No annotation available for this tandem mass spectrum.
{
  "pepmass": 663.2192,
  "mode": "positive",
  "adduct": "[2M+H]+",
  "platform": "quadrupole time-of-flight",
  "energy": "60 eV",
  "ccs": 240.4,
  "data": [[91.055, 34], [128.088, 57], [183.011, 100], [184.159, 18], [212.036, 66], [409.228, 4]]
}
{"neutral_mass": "331.1054", "precursor_ion": "C30H39F4N2O6S2+", "fragments": "128.088 C7H11FN+", "formula": "C15H19F2NO3S", "smiles": "c12cccc(S(=O)(=O)NCC3CCCCC3(F)F)c1OCC2"}
